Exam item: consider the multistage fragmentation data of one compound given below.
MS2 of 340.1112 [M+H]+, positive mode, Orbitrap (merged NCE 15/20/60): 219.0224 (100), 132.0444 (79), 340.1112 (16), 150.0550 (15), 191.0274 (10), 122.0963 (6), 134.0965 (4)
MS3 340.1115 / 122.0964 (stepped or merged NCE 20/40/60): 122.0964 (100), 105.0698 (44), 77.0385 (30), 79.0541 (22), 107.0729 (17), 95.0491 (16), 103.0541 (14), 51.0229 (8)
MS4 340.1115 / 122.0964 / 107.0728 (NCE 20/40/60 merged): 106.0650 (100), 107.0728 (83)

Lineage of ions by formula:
C18H18N3O2S+, minus C10H6N2O2S gives C8H12N+, minus CH3 gives C7H9N+
FORMULA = C18H17N3O2S
SMILES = Cc1cccc(C)c1NC(=O)CSc1nc(=O)c2ccccc2[nH]1
